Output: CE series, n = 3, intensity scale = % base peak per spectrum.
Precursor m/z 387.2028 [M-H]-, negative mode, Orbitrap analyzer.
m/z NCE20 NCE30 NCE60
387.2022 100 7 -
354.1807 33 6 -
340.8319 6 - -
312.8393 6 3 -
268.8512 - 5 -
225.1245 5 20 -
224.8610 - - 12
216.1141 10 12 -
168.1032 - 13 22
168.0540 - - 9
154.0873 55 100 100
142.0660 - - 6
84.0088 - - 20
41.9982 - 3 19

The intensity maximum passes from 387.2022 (C20H27N4O4-) at low energy to 154.0873 (C8H12NO2-) at high energy.
1. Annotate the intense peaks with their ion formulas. 354.1807 C20H24N3O3-; 225.1245 C11H17N2O3-; 216.1141 C12H14N3O-; 168.1032 C9H14NO2-; 154.0873 C8H12NO2-; 84.0088 C3H2NO2-; 41.9982 CNO-
2. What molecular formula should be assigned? C20H28N4O4
3. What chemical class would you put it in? Amino acids, peptides, and analogues
4. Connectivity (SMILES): CNC(=O)C(Cc1c[nH]c2ccccc12)NC(=O)C(CC(=O)NO)CC(C)C
5. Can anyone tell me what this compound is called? Ilomastat
